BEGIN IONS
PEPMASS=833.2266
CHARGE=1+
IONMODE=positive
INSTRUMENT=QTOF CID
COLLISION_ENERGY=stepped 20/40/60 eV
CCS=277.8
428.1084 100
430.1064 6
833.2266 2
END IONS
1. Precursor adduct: [2M+Na]+
2. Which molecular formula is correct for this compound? C19H23N3O3S2
3. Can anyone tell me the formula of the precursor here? C38H46N6NaO6S4+
